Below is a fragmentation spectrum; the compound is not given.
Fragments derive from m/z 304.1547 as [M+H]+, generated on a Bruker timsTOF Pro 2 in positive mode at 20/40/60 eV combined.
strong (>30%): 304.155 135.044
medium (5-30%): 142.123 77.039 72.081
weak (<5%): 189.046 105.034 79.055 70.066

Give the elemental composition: C17H21NO4
Write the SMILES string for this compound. O=C(Cc1ccc2c(c1)OCO2)N(CC1CCOC1)C1CC1
Q: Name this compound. 2-(1,3-dioxaindan-5-yl)-N-cyclopropyl-N-[(oxolan-3-yl)methyl]acetamide
